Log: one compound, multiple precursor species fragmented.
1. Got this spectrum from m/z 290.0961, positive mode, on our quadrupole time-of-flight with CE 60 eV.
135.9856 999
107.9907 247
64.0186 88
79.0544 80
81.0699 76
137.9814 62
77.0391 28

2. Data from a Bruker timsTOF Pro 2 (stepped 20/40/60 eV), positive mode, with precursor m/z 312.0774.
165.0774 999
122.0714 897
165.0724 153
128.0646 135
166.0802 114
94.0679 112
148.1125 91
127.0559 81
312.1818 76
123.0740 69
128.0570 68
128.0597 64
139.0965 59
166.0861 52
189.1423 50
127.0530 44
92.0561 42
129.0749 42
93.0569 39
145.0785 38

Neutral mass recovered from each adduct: 289.0888 from 290.0961 as [M+H]+, 289.0882 from 312.0774 as [M+Na]+.
Elemental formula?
C14H15N3O2S
Key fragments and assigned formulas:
from the [M+H]+ precursor, 135.9856 C6H2NOS+; 107.9907 C5H2NS+; 81.0699 C6H9+; 79.0544 C6H7+; 64.0186 C4H2N+
Translate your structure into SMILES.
C12CCCCC1N(C(=O)c1cc(C#N)cs1)CC(=O)N2
Structure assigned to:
5-(3-oxo-decahydroquinoxaline-1-carbonyl)thiophene-3-carbonitrile
